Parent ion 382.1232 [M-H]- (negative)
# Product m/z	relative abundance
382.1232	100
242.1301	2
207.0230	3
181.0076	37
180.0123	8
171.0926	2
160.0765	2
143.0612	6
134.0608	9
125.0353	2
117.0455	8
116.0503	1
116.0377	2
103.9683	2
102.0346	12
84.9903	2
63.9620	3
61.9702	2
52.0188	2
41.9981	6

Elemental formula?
C20H21N3O3S
Any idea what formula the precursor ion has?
C20H20N3O3S-
Interpreted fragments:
181.0076 C7H5N2O2S-; 134.0608 C8H8NO-; 102.0346 C7H4N-
Assigned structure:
Cc1ccc(C(=O)N2CCC(N=C3NS(=O)(=O)c4ccccc43)CC2)cc1
MS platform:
Orbitrap ID-X
Which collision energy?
NCE 20/60 merged
